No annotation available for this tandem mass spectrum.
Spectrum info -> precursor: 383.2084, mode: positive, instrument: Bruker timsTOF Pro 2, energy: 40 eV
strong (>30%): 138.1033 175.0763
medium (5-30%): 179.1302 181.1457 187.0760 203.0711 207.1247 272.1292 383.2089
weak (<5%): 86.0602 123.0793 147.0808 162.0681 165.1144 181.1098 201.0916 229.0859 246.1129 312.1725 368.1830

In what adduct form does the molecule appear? [M+H]+
Monoisotopic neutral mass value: 382.2005
Major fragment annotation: 272.1292 C16H18NO3+, 207.1247 C10H15N4O+, 203.0711 C12H11O3+, 187.0760 C12H11O2+, 181.1457 C9H17N4+, 179.1302 C9H15N4+, 175.0763 C11H11O2+, 138.1033 C7H12N3+
Which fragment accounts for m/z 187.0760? C12H11O2+
Molecular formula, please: C21H26N4O3
What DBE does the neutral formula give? 11
Can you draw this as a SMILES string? COc1ccc2c(CC(=O)N3CCn4c(C(C)C)nnc4C3C)coc2c1C
